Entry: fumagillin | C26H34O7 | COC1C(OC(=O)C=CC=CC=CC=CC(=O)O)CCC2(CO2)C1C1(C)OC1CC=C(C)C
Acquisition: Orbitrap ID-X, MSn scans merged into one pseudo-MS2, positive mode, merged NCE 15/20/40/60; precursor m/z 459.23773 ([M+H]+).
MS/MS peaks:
69.06960:19 77.03843:44 79.05397:30 81.06959:12 91.05394:50 95.04896:46 103.05400:61 105.06963:23 107.08525:13 121.06450:16 125.09584:18 128.06185:22 131.04891:100 131.08533:22 149.05945:19 177.05457:79 187.14800:17 197.13236:13 215.14289:34 233.15349:27
